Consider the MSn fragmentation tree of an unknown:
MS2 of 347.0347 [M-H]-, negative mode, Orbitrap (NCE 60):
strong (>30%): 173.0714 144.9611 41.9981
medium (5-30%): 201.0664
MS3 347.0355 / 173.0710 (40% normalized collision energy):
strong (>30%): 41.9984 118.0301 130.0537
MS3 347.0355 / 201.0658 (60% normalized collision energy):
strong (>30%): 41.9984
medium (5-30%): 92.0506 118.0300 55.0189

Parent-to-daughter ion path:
C17H13Cl2N2O2-, minus C7H4Cl2O gives C10H9N2O-
C17H13Cl2N2O2-, minus C6H4Cl2 gives C11H9N2O2-
What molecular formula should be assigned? C17H14Cl2N2O2
Structure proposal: O=C(Nc1ccc(N2CCCC2=O)cc1)c1ccc(Cl)c(Cl)c1
Name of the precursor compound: 3,4-dichloro-N-[4-(2-oxo-1-pyrrolidinyl)phenyl]benzamide
